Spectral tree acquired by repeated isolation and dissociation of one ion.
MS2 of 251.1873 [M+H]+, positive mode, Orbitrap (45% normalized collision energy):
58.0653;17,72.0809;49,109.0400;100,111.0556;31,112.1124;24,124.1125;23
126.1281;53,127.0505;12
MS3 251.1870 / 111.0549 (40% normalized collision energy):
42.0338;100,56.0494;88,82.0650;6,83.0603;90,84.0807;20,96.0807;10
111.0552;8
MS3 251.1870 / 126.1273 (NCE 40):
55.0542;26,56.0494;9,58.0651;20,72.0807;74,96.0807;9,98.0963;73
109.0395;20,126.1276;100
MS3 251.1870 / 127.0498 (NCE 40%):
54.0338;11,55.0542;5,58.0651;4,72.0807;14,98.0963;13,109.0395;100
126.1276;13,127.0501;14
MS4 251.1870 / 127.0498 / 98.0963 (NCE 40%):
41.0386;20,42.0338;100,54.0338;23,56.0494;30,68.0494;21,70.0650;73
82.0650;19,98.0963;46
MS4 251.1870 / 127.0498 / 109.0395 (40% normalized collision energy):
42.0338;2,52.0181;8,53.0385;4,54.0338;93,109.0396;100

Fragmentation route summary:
C13H23N4O+, minus C8H16N2 gives C5H7N2O+
C13H23N4O+, minus C5H7N3O gives C8H16N+
Formula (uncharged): C13H22N4O. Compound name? N-[(1-ethylpiperidin-3-yl)methyl]-1-methyl-1H-pyrazole-3-carboxamide. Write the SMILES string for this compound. CCN1CCCC(CNC(=O)c2ccn(C)n2)C1.
